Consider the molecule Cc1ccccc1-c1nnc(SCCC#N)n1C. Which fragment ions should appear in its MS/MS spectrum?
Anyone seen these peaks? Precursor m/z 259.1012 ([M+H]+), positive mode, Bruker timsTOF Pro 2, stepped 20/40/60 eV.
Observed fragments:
259.102:14 206.075:100 147.092:3 133.078:4 132.081:4 118.064:6 116.051:15 106.066:2 91.055:4 89.040:4
Collision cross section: 156.3
